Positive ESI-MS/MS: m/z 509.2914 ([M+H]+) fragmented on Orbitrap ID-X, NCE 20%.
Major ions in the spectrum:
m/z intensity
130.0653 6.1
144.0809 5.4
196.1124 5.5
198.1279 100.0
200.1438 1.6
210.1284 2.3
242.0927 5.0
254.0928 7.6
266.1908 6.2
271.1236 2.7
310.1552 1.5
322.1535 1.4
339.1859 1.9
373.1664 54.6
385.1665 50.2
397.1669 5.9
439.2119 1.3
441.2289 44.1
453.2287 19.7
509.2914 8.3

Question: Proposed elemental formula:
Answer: C32H36N4O2
Question: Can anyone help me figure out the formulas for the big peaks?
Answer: 453.2287 C28H29N4O2+, 441.2289 C27H29N4O2+, 373.1664 C22H21N4O2+, 254.0928 C14H12N3O2+, 198.1279 C14H16N+
Question: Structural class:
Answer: Pyrroloindoles
Question: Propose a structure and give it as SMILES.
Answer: C=CC(C)(C)C12CC3C(=O)N4C(CC5(C(C)(C)C=C)c6ccccc6NC45)C(=O)N3C1Nc1ccccc12
Question: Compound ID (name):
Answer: Amauromine
